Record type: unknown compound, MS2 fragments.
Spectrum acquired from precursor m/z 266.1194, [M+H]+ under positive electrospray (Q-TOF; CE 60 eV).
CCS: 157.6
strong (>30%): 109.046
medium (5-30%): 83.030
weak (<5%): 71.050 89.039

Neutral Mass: 265.1114
Precursor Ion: C14H17FNO3+
Diagnostic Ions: 109.046 = fluorobenzyl
Formula: C14H16FNO3
Rdbe: 7
Smiles: O=C(O)CC(NC(=O)Cc1cccc(F)c1)C1CC1
